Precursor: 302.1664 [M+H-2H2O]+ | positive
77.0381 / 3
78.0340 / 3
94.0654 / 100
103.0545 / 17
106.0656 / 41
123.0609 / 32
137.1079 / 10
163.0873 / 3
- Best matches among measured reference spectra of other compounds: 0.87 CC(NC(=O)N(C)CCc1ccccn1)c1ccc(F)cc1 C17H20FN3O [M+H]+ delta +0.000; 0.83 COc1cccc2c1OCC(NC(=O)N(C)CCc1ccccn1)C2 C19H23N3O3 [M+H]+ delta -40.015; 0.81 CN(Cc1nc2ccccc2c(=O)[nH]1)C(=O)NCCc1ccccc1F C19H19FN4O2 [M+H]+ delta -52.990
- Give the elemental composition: C20H23N3O2
- Which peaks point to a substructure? 77.0381 = phenyl
- Any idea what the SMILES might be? O=C(c1c[nH]nc1C1CCOC1)N1Cc2ccccc2C2(CCC2)C1
- MS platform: Bruker timsTOF Pro 2
- Collision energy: 40 eV
- CCS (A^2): 168.2
